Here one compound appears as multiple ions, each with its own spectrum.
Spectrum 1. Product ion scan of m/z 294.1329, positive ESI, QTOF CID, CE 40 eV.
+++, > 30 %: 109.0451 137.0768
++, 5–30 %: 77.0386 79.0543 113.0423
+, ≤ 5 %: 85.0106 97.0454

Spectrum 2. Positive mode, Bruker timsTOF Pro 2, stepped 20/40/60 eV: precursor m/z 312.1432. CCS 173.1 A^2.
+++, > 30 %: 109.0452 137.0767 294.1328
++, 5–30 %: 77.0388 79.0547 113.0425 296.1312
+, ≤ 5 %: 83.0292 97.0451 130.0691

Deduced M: 311.1362 from 294.1329 as [M+H-H2O]+, 311.1359 from 312.1432 as [M+H]+.
What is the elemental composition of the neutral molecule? C16H22FNO2S
Base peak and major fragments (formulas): from the [M+H-H2O]+ precursor, 137.0768 C9H10F+; 113.0423 C6H9S+; 109.0451 C7H6F+; 79.0543 C6H7+; 77.0386 C6H5+
Structure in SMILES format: CC(C)(C(=O)NCC1(O)CCSCC1)c1ccc(F)cc1
